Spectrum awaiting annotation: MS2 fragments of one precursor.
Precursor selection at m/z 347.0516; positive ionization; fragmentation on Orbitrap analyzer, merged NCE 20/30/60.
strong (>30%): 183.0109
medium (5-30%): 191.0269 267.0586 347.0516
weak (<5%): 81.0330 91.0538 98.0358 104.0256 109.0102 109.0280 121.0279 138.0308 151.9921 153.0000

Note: [M+H]+ assumed; M = 347.0516 - 1.0073 = 346.0443 Da.
Got 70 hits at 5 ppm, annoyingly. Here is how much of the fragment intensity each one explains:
C15H16ClFO4S +0.4 ppm, 100%
C16H14N2O3S2 -0.8 ppm, 100%
C14H16FO5PS +0.9 ppm, 100%
C12H18F3O2PS2 +1.5 ppm, 100%
Candidate C16H14N2O3S2 preferred (-0.8 ppm, RDBE 11); candidates such as C15H16ClFO4S achieve the same coverage only with more heteroatom kinds.
Formulas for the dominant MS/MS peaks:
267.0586 C15H11N2OS+, loss of CH4O2S
191.0269 C9H7N2OS+, loss of C7H8O2S
183.0109 C8H7O3S+, loss of C8H8N2S
151.9921 C7H4O2S+, loss of C9H11N2OS
Rough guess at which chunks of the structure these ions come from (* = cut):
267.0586 *c1ccccc1C(=O)Nc1ccc2sc(C)nc2c1
191.0269 *C(=O)Nc1ccc2sc(C)nc2c1
183.0109 *C(=O)c1ccccc1S(C)(=O)=O
Candidate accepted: Cc1nc2cc(NC(=O)c3ccccc3S(C)(=O)=O)ccc2s1, C16H14N2O3S2.
